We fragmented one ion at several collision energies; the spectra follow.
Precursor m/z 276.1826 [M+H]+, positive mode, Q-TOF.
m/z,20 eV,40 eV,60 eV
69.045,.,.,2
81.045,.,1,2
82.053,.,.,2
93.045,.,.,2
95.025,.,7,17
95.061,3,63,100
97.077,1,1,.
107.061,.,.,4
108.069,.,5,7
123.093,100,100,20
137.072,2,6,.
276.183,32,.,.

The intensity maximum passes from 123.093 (C7H11N2+) at low energy to 95.061 (C5H7N2+) at high energy.
Best-fit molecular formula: C14H21N5O
What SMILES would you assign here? CCn1ccnc1C(C)NC(=O)c1ccn(C(C)C)n1
